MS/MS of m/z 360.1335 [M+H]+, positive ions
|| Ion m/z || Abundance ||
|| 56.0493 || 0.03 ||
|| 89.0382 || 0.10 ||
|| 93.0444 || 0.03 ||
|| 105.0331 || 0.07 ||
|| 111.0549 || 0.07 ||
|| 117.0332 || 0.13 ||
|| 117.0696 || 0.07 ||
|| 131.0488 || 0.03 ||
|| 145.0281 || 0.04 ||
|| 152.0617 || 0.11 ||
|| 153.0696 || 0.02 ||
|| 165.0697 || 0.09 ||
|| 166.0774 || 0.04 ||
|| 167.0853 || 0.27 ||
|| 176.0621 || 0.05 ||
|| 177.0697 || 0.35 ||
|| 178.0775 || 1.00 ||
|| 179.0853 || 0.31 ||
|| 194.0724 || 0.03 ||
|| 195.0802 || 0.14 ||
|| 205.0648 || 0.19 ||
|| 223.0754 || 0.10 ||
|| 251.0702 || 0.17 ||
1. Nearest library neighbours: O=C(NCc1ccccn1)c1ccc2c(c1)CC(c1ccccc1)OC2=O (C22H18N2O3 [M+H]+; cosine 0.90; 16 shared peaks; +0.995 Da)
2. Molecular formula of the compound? C21H17N3O3
3. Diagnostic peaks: 105.0331 = benzoyl
4. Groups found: lactone; amide; benzene ring; pyrimidine
5. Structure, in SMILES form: O=C(NCc1ncccn1)c1ccc2c(c1)CC(c1ccccc1)OC2=O
6. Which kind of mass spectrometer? Orbitrap ID-X
7. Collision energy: NCE 60%
